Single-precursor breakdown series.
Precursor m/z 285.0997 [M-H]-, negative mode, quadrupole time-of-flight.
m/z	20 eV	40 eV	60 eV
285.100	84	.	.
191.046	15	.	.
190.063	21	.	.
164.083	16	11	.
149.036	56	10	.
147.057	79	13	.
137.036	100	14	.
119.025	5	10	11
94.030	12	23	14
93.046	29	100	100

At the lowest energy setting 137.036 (C6H5N2O2-) is the base peak; at the highest, 93.046 (C5H5N2-) is.
FORMULA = C14H14N4O3
SMILES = O=C(CCNC(=O)c1ccc(O)nc1)Nc1ccncc1
